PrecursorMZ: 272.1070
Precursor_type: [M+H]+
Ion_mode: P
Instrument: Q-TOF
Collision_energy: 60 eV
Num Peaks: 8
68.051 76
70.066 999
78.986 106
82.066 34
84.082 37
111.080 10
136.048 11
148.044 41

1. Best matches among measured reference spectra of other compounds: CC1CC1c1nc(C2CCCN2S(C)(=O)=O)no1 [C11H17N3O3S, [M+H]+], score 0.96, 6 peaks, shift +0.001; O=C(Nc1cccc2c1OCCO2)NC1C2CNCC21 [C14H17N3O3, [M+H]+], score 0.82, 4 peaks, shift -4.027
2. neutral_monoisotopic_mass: 271.0991
3. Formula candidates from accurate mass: C11H17N3O3S (+2.4 ppm), C9H19F2N3S2 (+3.2 ppm), C10H20Cl2FN3 (-7.8 ppm); 27 CHNOPSFCl formulas within 10 ppm
4. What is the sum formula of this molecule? C11H17N3O3S
5. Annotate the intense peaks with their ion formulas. 78.986 CH3O2S+; 70.066 C4H8N+; 68.051 C4H6N+
6. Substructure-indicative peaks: 70.066 = pyrrolinium (proline/pyrrolidine immonium)
7. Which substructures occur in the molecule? sulfonamide; pyrrolidine
8. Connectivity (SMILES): CS(=O)(=O)N1CCCC1c1noc(C2CCC2)n1
